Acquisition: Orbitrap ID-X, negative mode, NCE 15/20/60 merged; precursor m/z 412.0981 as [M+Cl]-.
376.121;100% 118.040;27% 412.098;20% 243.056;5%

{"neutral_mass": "377.1288", "candidate_formulas": "C20H16FN5O2 (-0.3 ppm), C12H26ClFN3O5P (+1.2 ppm), C23H23NS2 (+4.0 ppm); 52 CHNOPSFCl formulas within 5 ppm", "formula": "C20H16FN5O2", "fragments": "376.121 C20H15FN5O2-, 118.040 C6H4N3-", "groups": "amide; benzene ring; pyridine; aryl fluoride", "smiles": "O=C(Cn1nnc2ccccc21)NCc1ccc(Oc2cccnc2)c(F)c1"}
